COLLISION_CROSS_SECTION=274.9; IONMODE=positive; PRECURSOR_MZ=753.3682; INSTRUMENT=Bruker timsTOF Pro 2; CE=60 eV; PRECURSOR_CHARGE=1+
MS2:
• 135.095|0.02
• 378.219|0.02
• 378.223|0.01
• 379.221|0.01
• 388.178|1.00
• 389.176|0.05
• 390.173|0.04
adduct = [2M+Na]+
formula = C17H27N5O2S
precursor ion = C34H54N10NaO4S2+
fragments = 388.178 C17H27N5NaO2S+
smiles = CCc1nn(C)c(CC)c1S(=O)(=O)N(C)Cc1cn2c(n1)CCCC2
name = 3,5-diethyl-N-({5H,6H,7H,8H-imidazo[1,2-a]pyridin-2-yl}methyl)-N,1-dimethyl-1H-pyrazole-4-sulfonamide
